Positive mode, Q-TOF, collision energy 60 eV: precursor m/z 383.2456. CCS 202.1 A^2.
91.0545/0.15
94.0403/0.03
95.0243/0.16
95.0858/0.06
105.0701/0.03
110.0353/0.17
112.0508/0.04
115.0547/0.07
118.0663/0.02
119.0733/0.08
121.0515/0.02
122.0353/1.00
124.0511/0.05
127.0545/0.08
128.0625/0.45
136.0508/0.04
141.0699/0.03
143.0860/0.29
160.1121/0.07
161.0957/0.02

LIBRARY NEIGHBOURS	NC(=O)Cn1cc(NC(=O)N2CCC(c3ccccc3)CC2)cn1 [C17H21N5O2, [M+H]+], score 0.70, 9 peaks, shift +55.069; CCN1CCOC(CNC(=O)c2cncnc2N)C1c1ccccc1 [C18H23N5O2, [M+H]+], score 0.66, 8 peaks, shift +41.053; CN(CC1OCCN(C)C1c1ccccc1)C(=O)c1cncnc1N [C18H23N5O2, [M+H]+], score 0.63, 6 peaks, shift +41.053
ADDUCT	[M+H]+
FORMULA	C22H30N4O2
PRECURSOR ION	C22H31N4O2+
FRAGMENTS	143.0860 C11H11+; 128.0625 C10H8+; 122.0353 C5H4N3O+; 110.0353 C4H4N3O+; 95.0243 C4H3N2O+
SMILES	CC(C)(C)C1CCNc2c(C(=O)NCC3(c4ccccc4)CC(O)C3)cnn21
